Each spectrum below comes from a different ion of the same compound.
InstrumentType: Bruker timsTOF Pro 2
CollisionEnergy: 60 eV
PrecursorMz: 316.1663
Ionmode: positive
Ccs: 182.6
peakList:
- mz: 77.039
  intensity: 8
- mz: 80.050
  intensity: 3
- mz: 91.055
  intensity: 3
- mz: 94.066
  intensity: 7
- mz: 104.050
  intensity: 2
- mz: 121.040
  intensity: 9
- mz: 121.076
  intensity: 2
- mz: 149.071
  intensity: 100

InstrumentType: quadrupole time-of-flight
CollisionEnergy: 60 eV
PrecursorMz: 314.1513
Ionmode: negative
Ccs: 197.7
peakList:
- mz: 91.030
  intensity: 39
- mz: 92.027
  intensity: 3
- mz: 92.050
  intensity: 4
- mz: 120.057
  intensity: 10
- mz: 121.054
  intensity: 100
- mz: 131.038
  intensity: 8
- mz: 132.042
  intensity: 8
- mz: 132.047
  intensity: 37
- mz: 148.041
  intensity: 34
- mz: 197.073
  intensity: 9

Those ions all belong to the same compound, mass 315.1590 from 316.1663 as [M+H]+; 315.1586 from 314.1513 as [M-H]-.
Formula	C17H21N3O3
Fragments	from the [M+H]+ precursor, 149.071 C8H9N2O+; 121.040 C6H5N2O+; 94.066 C6H8N+; 77.039 C6H5+
Smiles	Cc1cc(NC(=O)c2[nH]nc3c2CCCC3)ccc1OCCO
Name	N-[4-(2-hydroxyethoxy)-3-methylphenyl]-4,5,6,7-tetrahydro-2H-indazole-3-carboxamide
